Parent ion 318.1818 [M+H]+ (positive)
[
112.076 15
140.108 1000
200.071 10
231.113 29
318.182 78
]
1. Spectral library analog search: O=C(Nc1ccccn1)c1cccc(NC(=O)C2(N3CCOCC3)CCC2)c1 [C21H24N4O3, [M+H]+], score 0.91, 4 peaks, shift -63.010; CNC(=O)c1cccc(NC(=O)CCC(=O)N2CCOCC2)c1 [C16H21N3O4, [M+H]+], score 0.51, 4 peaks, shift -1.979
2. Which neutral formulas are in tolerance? C8H25FN7O3P (+1.5 ppm), C17H23N3O3 (+1.8 ppm), C16H28ClNO3 (-3.9 ppm), C11H25F2N3O5 (-5.4 ppm); 22 CHNOPSFCl formulas within 10 ppm
3. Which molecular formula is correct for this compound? C17H23N3O3
4. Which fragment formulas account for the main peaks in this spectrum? 140.108 C8H14NO+
5. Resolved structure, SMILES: CNC(=O)c1cccc(NC(=O)C2(N3CCOCC3)CCC2)c1
6. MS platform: Bruker timsTOF Pro 2
7. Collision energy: 20 eV
8. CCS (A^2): 184.5
